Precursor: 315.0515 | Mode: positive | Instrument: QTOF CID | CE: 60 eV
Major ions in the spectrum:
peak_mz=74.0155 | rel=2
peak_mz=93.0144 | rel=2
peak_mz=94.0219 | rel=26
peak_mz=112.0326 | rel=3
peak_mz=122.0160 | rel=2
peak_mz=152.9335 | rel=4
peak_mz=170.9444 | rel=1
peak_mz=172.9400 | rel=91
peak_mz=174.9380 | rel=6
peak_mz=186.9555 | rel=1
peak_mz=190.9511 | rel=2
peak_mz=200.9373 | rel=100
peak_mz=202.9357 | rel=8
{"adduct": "[M+H]+", "formula": "C13H16BrFN2O", "smiles": "CNC1CCCN(C(=O)c2cc(Br)ccc2F)C1"}
